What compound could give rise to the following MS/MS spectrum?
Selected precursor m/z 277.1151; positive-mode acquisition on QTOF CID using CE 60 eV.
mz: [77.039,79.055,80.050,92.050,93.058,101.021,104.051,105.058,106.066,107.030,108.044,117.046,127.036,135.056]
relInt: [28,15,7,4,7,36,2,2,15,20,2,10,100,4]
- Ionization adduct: [M+H]+
- Neutral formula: C15H14F2N2O
- Molecular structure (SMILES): C1(c2cc[nH]c2C(=O)NCc2cc(F)cc(F)c2)CC1
